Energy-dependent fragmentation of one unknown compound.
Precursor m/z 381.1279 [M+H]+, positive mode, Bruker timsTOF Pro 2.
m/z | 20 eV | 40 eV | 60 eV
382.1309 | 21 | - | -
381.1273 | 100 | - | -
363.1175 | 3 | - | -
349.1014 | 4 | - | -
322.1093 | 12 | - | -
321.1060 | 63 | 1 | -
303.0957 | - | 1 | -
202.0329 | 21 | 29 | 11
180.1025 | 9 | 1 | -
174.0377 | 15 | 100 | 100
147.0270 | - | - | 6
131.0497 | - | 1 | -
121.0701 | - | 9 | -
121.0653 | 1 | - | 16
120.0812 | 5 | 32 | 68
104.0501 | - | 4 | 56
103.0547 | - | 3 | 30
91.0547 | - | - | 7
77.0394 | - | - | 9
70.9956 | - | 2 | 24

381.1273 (C21H21N2O3S+) dominates at low energy and 174.0377 (C10H8NS+) at high energy.
1. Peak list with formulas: 321.1060 C19H17N2OS+, 202.0329 C11H8NOS+, 174.0377 C10H8NS+, 121.0653 C8H9O+, 120.0812 C8H10N+, 103.0547 C8H7+
2. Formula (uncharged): C21H20N2O3S
3. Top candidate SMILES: COC(=O)C(Cc1ccccc1)NC(=O)Cc1csc(-c2ccccc2)n1
